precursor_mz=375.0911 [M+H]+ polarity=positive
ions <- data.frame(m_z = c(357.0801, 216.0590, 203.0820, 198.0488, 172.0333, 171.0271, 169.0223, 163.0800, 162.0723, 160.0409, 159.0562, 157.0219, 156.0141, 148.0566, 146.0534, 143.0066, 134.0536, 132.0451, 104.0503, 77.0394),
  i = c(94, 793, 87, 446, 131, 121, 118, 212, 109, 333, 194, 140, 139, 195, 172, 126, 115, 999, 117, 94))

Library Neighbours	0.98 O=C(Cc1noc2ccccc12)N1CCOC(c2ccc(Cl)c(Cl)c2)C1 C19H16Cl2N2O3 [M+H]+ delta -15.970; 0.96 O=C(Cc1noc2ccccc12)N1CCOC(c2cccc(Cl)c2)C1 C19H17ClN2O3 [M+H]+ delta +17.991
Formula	C19H16ClFN2O3
Fragments	216.0590 C10H12ClFNO+; 198.0488 C10H10ClFN+; 163.0800 C10H10FN+; 148.0566 C9H7FN+; 146.0534 C10H7F+
Smiles	O=C(Cc1noc2ccccc12)N1CCOC(c2ccc(F)c(Cl)c2)C1
Instrument	Bruker timsTOF Pro 2
Collision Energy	40 eV
Ccs	187.7
